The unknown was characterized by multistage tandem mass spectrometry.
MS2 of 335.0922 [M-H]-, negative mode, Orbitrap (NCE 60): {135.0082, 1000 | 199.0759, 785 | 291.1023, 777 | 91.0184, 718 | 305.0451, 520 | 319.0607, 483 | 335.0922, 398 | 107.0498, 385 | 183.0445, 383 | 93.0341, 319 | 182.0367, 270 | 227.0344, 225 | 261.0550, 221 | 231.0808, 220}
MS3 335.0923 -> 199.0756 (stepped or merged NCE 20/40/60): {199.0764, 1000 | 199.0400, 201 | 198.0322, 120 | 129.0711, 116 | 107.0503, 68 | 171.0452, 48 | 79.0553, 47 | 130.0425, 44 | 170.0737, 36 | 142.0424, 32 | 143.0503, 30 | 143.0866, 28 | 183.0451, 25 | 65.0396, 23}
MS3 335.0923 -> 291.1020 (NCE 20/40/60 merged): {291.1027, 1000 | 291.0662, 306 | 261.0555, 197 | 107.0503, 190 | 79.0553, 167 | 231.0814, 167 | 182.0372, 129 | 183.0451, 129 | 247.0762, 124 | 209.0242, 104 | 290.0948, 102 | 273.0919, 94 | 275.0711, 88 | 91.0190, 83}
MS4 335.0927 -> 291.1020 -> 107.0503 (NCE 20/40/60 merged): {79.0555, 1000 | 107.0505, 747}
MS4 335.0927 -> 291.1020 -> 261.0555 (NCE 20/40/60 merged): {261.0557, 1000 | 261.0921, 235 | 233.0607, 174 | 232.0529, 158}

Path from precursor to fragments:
C20H15O5- -(CO2)-> C19H15O3- -(C12H8O2)-> C7H7O-
C20H15O5- -(CO2)-> C19H15O3- -(C2H6)-> C17H9O3-
Question: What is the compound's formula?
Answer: C20H16O5
Question: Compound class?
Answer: Isoflavonoids
Question: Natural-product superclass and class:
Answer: Shikimates and Phenylpropanoids / Isoflavonoids / Isoflavones
Question: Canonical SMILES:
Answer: CC1(C)C=Cc2c(ccc(-c3coc4cc(O)ccc4c3=O)c2O)O1
Question: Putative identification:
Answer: Glabrone
Question: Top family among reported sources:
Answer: Fabaceae
